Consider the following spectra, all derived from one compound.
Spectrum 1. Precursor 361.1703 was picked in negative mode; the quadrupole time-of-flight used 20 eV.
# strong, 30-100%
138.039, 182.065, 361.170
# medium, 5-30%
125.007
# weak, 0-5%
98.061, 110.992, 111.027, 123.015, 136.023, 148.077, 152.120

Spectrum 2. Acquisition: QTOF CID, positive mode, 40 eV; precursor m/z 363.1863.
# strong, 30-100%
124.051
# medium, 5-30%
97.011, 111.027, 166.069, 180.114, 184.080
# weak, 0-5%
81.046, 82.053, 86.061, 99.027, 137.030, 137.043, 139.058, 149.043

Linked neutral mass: 362.1776 from 361.1703 as [M-H]-, 362.1790 from 363.1863 as [M+H]+
FORMULA	C18H26N4O2S
FRAGMENTS	from the [M+H]+ precursor, 184.080 C9H14NOS+; 180.114 C9H14N3O+; 166.069 C9H12NS+; 124.051 C5H6N3O+; 111.027 C6H7S+
SMILES	n1cc(NC(=O)N2CC(C)OC(c3ccsc3)C2)c(C)n1C(C)CC
